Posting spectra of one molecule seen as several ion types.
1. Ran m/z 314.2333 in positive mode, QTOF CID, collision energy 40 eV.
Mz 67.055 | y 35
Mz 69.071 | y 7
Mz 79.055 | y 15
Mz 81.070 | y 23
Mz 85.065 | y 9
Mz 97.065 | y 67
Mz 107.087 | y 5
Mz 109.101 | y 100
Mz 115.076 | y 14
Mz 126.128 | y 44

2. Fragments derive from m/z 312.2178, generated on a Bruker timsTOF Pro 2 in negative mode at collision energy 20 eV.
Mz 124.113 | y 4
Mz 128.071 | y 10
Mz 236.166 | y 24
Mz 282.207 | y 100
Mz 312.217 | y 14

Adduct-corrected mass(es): 313.2260 from 314.2333 as [M+H]+, 313.2251 from 312.2178 as [M-H]-.
FORMULA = C17H31NO4
FRAGMENTS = from the [M+H]+ precursor, 126.128 C8H16N+, 109.101 C8H13+, 97.065 C6H9O+, 81.070 C6H9+, 67.055 C5H7+
SMILES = CCOC1CC(NC(=O)C2(CO)CCOCC2)C1(CC)CC
